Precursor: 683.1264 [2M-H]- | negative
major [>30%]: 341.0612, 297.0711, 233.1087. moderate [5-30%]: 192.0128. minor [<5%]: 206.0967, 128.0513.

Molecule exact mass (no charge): 342.0674
From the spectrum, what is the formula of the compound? C17H14N2O4S
Precursor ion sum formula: C34H27N4O8S2-
Compound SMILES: O=C(O)Cc1cccc(NS(=O)(=O)c2cccc3cccnc23)c1
Name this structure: 2-[3-(quinoline-8-sulfonamido)phenyl]acetic acid
Instrument: Bruker timsTOF Pro 2
CE: stepped 20/40/60 eV
Collision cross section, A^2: 234.4
